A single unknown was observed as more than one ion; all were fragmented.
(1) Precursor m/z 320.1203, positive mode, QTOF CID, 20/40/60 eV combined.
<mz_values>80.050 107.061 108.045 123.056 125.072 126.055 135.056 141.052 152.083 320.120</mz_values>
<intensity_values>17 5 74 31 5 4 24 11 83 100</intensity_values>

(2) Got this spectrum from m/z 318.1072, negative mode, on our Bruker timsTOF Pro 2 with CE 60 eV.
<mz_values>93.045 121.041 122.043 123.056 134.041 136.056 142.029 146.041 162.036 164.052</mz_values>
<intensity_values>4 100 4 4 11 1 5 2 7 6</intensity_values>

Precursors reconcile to 319.1130 from 320.1203 as [M+H]+; 319.1145 from 318.1072 as [M-H]-.
Formula: C16H15F2N3O2
Q: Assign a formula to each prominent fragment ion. from the [M+H]+ precursor, 141.052 C8H7F2+; 108.045 C6H6NO+; 80.050 C5H6N+
Top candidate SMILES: O=C(CCc1cccc(F)c1F)N1CCc2nc[nH]c(=O)c2C1
